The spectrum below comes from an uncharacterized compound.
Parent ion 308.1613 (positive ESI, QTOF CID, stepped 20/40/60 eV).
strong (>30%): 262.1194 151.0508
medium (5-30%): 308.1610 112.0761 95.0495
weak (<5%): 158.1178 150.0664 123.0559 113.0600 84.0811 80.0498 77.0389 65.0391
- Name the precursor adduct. [M+H]+
- Propose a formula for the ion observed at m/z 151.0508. C7H7N2O2+
- Chemical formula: C15H21N3O4
- Tentative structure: CCOC(=O)C1CCCN(C(=O)c2c(C)c(C)n[nH]c2=O)C1
- Which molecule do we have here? ethyl 1-(5,6-dimethyl-3-oxo-2,3-dihydropyridazine-4-carbonyl)piperidine-3-carboxylate
